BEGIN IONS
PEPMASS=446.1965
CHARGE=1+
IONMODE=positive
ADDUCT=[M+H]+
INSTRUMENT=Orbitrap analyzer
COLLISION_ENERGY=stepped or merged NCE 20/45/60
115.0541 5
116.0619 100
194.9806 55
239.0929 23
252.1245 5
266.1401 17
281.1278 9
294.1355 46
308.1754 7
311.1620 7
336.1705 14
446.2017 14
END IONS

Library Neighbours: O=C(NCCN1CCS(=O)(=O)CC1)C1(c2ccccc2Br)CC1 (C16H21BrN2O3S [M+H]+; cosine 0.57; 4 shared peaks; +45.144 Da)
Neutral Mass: 445.1896
Candidate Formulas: C20H27N7O3S (-0.9 ppm), C15H27F4N7O2S (+2.1 ppm), C19H31F4NO4S (-4.0 ppm); 78 CHNOPSFCl formulas within 5 ppm
Formula: C20H27N7O3S
Precursor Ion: C20H28N7O3S+
Fragments: 294.1355 C16H16N5O+; 239.0929 C13H11N4O+; 116.0619 C9H8+
Rdbe: 11
Groups: amide, aniline nitrogen, sulfonamide, benzene ring, piperazine, pyrimidine
Name: Cerdulatinib
Smiles: CCS(=O)(=O)N1CCN(c2ccc(Nc3ncc(C(N)=O)c(NC4CC4)n3)cc2)CC1
